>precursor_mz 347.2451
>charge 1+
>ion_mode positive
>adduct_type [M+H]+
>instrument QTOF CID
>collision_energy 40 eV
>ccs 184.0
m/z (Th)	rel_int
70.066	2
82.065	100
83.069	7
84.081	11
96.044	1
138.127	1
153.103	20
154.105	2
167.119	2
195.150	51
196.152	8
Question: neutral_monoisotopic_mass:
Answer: 346.2369
Question: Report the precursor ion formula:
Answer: C19H31N4O2+
Question: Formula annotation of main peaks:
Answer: 195.150 C11H19N2O+, 153.103 C8H13N2O+, 84.081 C5H10N+, 82.065 C5H8N+
Question: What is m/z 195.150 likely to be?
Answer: C11H19N2O+
Question: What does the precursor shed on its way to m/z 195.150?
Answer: C8H12N2O
Question: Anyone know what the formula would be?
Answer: C19H30N4O2
Question: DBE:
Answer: 7
Question: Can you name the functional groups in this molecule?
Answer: amide, tertiary amine, pyridine, pyrrolidine
Question: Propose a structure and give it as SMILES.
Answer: CN(C)Cc1cc(OC2CCN(CC(=O)NCC3CCC3)C2)ccn1
